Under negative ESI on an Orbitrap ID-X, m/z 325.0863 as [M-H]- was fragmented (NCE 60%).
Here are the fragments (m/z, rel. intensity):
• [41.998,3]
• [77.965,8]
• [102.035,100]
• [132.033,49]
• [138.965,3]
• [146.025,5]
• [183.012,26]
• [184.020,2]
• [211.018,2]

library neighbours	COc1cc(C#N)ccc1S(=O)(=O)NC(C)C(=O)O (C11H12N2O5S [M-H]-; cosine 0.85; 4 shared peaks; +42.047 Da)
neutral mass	326.0936
candidate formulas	C14H18N2O5S (-0.2 ppm), C17H14F4O2 (+1.8 ppm), C6H18Cl2F2N8O (-4.0 ppm); 35 CHNOPSFCl formulas within 5 ppm
formula	C14H18N2O5S
fragments	102.035 C7H4N-; 77.965 NO2S-; 41.998 CNO-
rdbe	7
